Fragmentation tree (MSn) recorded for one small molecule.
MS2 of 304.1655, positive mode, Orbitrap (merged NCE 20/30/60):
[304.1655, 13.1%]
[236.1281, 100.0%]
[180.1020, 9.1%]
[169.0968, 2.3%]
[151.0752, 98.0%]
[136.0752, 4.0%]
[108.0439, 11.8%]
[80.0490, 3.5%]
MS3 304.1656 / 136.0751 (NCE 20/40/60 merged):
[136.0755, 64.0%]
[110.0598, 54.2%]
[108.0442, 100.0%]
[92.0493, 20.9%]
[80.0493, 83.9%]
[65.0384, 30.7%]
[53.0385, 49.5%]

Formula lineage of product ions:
C16H22N3O3+, minus C8H12N2O2 gives C8H10NO+
Question: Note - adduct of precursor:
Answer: [M+H]+
Question: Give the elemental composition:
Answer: C16H21N3O3
Question: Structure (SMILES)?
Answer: COc1ccc(CC(=O)NCCCn2ccnc2)cc1OC
